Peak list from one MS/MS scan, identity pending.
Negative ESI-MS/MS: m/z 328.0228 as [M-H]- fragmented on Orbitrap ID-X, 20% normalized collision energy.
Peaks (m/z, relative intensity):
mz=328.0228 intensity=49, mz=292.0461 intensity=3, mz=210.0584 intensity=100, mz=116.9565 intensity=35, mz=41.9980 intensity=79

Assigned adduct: [M-H]-. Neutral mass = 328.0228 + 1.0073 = 329.0301 Da.
Candidates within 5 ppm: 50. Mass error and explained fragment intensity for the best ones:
C11H14ClF2NO4S +0.2 ppm, 100%
C10H14F2NO5PS +0.7 ppm, 99%
C8H16F4NO2PS2 +1.4 ppm, 99%
C13H16NO3PS2 -2.6 ppm, 99%
C14H16ClNO2S2 -3.1 ppm, 100%
Rather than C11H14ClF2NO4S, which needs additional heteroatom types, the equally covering C14H16ClNO2S2 is selected (-3.1 ppm, RDBE 7).
Product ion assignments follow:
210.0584 C10H12NO2S-, loss of C4H3ClS
116.9565 C4H2ClS-, loss of C10H13NO2S
41.9980 CNO-, loss of C13H15ClOS2; cyanate
Likely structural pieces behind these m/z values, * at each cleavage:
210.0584 *C(=O)NCCC(CCO)c1cccs1
116.9565 *c1ccc(Cl)s1
Structure: O=C(NCCC(CCO)c1cccs1)c1ccc(Cl)s1 (C14H16ClNO2S2).
